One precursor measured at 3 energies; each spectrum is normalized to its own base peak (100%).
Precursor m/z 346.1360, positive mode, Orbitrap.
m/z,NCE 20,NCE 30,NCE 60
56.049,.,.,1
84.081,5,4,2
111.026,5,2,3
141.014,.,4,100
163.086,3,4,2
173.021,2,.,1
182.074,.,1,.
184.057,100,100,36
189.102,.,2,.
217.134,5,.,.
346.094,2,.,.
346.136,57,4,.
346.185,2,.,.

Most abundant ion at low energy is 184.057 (C9H8F2NO+); at high energy it is 141.014 (C7H3F2O+).
Ion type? [M+H]+
Give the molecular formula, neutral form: C18H17F2N3O2
2D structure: Cc1nn(CCNC(=O)c2c(F)cccc2F)c(C)c1-c1ccco1
